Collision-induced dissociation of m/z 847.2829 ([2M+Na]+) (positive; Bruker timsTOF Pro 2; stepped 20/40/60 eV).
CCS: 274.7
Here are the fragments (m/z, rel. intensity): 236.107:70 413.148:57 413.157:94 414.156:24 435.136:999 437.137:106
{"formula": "C22H24N2O4S", "fragments": "236.107 C16H14NO+", "groups": "amide; sulfone; methoxy; benzene ring; indole", "smiles": "COc1ccc(-c2[nH]c3ccccc3c2CCC(=O)NC2CCS(=O)(=O)C2)cc1", "name": "N-(1,1-dioxo-1lambda6-thiolan-3-yl)-3-[2-(4-methoxyphenyl)-1H-indol-3-yl]propanamide"}
